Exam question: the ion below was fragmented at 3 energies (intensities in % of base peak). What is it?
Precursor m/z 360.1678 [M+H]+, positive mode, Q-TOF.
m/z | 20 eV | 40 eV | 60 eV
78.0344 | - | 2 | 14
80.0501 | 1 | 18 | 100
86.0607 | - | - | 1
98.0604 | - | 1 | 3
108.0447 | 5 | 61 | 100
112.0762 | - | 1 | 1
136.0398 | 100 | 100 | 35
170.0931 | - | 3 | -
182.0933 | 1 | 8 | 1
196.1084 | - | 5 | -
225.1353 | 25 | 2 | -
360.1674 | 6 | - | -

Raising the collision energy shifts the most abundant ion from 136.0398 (C7H6NO2+) to 108.0447 (C6H6NO+).
Q: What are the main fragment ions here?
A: 225.1353 C10H17N4O2+; 136.0398 C7H6NO2+; 108.0447 C6H6NO+; 80.0501 C5H6N+; 78.0344 C5H4N+
Q: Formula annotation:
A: C17H21N5O4
Q: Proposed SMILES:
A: Cc1noc(C2CN(C3CN(C(=O)Cn4ccccc4=O)C3)CCO2)n1
